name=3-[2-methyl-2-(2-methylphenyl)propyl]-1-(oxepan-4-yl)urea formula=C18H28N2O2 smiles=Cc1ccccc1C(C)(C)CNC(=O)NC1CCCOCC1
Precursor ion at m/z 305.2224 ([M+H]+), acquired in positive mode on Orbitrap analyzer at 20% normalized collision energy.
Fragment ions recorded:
m/z:81.069 h:11
m/z:99.080 h:26
m/z:101.107 h:3
m/z:116.107 h:100
m/z:305.223 h:6
